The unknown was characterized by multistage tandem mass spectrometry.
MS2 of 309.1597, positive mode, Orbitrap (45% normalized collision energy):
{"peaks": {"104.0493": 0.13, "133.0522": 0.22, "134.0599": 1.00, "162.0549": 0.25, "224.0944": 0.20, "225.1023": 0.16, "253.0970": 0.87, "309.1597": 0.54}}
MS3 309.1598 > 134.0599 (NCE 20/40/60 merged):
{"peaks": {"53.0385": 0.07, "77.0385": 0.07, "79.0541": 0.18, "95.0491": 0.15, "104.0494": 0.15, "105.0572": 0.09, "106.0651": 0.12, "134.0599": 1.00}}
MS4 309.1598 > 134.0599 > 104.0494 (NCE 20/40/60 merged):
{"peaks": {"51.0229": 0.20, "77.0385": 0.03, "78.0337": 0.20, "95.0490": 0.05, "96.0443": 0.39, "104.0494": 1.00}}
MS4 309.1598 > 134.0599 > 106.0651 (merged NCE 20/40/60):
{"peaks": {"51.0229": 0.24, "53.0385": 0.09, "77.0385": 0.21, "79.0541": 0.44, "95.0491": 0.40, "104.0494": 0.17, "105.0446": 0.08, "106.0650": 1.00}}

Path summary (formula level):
C19H21N2O2+ -(C11H13NO)-> C8H8NO+ -(CH2O)-> C7H6N+
C19H21N2O2+ -(C11H13NO)-> C8H8NO+ -(CO)-> C7H8N+
ADDUCT: [M+H]+
FORMULA: C19H20N2O2
SMILES: c1c(C(=O)N(CCCC)c2ccccc2)oc2ccc(C)nc12
